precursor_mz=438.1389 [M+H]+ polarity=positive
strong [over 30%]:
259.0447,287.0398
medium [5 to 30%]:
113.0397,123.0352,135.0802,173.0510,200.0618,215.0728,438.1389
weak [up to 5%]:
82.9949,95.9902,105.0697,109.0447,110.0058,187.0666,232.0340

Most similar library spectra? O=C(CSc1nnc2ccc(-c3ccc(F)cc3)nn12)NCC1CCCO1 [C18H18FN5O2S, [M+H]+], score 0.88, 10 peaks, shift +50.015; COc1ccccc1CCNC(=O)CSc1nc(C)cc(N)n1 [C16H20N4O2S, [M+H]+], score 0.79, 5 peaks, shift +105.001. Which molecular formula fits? C22H20FN5O2S. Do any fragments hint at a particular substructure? 109.0447 = fluorobenzyl. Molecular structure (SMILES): COc1ccccc1CCNC(=O)CSc1nnc2ccc(-c3ccc(F)cc3)nn12. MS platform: Orbitrap ID-X, MSn scans merged into one pseudo-MS2. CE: NCE 20/30/40/60 merged.
